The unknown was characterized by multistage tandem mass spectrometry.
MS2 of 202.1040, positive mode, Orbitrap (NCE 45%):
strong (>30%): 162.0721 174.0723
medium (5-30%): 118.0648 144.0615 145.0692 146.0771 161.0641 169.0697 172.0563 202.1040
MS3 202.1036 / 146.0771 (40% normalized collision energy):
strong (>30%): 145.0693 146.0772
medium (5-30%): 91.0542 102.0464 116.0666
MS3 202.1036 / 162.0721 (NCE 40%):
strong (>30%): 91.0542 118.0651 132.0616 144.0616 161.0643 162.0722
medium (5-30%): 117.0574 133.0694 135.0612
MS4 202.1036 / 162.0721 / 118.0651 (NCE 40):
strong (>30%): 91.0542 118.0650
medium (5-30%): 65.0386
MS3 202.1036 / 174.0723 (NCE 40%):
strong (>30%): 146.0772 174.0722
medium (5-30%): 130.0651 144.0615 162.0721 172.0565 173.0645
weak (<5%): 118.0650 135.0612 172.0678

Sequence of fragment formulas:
C11H13BNO2+, minus C3H4O gives C8H9BNO+
C11H13BNO2+, minus C3H4 gives C8H9BNO2+, minus BHO2 gives C8H8N+
C11H13BNO2+, minus C2H4 gives C9H9BNO2+
- How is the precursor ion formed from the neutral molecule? [M+H-2H2O]+
- Empirical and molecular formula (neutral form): C11H16BNO4
- What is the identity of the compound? Epetraborole
- Write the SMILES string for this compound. NCC1OB(O)c2c(OCCCO)cccc21
